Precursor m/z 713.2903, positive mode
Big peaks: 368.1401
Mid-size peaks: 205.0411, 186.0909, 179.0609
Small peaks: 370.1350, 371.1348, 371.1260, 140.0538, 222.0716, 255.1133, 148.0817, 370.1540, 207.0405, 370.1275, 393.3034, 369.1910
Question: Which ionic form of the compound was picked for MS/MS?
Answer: [2M+Na]+
Question: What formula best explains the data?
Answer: C18H23N3O2S
Question: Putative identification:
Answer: 3-[1-(5-ethyl-1,3-thiazol-2-yl)ethyl]-1-(4-methoxy-2,3-dihydro-1H-inden-1-yl)urea
Question: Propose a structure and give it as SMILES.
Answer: CCc1cnc(C(C)NC(=O)NC2CCc3c(OC)cccc32)s1
Question: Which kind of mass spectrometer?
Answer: Bruker timsTOF Pro 2
Question: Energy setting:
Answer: 60 eV
Question: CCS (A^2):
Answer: 269.5
